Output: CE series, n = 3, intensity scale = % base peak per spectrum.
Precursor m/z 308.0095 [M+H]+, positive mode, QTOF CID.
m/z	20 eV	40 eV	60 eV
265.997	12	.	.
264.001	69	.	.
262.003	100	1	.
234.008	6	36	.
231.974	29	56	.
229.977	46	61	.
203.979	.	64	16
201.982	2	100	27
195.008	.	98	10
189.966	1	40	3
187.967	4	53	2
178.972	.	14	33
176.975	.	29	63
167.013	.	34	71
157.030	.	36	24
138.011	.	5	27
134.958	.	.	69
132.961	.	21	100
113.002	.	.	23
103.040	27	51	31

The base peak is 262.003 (C10H10Cl2NO3+) when the collision energy is low and 132.961 (C5H3Cl2+) when it is high.
Question: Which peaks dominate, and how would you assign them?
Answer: 262.003 C10H10Cl2NO3+, 234.008 C9H10Cl2NO2+, 229.977 C9H6Cl2NO2+, 201.982 C8H6Cl2NO+, 195.008 C9H6ClNO2+, 187.967 C7H4Cl2NO+, 132.961 C5H3Cl2+, 103.040 C4H7O3+
Question: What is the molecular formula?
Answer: C11H11Cl2NO5
Question: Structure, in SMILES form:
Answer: COC(C)(C(=O)O)C(=O)Nc1cc(Cl)c(O)c(Cl)c1
Question: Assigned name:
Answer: 2-[(3,5-dichloro-4-hydroxyphenyl)carbamoyl]-2-methoxy-2-methylacetic acid
